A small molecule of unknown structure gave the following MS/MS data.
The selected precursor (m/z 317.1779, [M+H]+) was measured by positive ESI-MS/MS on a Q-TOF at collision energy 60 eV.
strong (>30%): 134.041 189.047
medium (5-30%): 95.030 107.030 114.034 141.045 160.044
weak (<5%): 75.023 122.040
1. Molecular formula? C17H21FN4O
2. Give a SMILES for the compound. CC(N)C1CCCN(C(=O)c2ccn(-c3ccccc3F)n2)C1
3. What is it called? 1-{1-[1-(2-fluorophenyl)-1H-pyrazole-3-carbonyl]piperidin-3-yl}ethan-1-amine
